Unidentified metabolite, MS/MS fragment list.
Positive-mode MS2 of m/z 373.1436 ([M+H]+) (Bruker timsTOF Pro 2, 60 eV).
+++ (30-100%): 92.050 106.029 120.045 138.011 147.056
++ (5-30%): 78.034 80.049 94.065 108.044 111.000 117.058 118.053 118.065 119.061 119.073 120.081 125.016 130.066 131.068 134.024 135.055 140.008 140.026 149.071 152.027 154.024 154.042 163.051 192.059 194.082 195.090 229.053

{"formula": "C19H21ClN4O2", "groups": "amide; aniline nitrogen; benzene ring; pyridine; aryl chloride", "name": "5-[4-(2-chlorophenyl)-1,4-diazepane-1-carbonyl]-N-methylpyridine-2-carboxamide", "smiles": "CNC(=O)c1ccc(C(=O)N2CCCN(c3ccccc3Cl)CC2)cn1"}
